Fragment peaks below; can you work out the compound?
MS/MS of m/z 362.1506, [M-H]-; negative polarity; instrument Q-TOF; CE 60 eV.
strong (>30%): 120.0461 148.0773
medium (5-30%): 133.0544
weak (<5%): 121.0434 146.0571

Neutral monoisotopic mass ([M-H]-): 362.1506 + 1.0073 = 363.1579 Da
There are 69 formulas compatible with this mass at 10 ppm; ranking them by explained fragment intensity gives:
C11H19F2N9O3 0.0 ppm, 100%
C13H25N5O5S +0.7 ppm, 100%
C21H21N3O3 -1.1 ppm, 98%
Candidate C21H21N3O3 preferred (-1.1 ppm, RDBE 13); candidates such as C11H19F2N9O3 achieve the same coverage only with more heteroatom kinds.
Can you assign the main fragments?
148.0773 C9H10NO-, loss of C12H10N2O2
133.0544 C8H7NO-, loss of C13H13N2O2
120.0461 C7H6NO-, loss of C14H14N2O2
Substructures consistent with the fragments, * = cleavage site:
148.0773 *N1CCCc2cccc(O)c21
Conclusion: 1-(8-hydroxy-1,2,3,4-tetrahydroquinolin-1-yl)-4-(5-phenyl-1,3,4-oxadiazol-2-yl)butan-1-one, C21H21N3O3, O=C(CCCc1nnc(-c2ccccc2)o1)N1CCCc2cccc(O)c21.
